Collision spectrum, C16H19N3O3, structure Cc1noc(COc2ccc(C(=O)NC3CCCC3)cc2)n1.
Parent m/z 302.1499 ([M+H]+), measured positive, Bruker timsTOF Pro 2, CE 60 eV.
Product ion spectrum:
strong (>30%): 69.0451 75.0234 77.0390 103.0181 107.0498 121.0285
medium (5-30%): 65.0391 66.0468 79.0547 92.0263 92.0501 93.0335 94.0416 94.0653 98.0480 105.0330 109.0526 120.0446 133.0292 137.0466
CCS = 180.0
